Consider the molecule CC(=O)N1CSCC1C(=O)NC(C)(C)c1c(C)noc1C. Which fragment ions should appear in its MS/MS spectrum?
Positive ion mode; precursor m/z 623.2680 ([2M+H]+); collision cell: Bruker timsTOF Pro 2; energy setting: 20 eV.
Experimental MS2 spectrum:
138.092[1.000][C8H12NO+] 158.028[0.037][C6H8NO2S+] 175.054[0.689] 176.047[0.052] 176.052[0.051] 215.083[0.033][C9H15N2O2S+]
